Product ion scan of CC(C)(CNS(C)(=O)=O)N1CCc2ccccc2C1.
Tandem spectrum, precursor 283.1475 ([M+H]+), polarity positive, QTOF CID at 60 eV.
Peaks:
105.0705:100 = C8H9+
134.0970:65 = C9H12N+
117.0705:64 = C9H9+
115.0547:61 = C9H7+
119.0736:59 = C8H9N+
91.0549:43 = C7H7+
118.0667:35 = C8H8N+
72.0814:18 = C4H10N+
77.0398:12 = C6H5+
103.0548:11 = C8H7+
79.0548:10 = C6H7+
107.0864:6 = C8H11+
78.9856:4 = CH3O2S+
81.0012:4 = CH5O2S+
70.0663:3 = C4H8N+
132.0816:2 = C9H10N+
104.0500:2 = C7H6N+
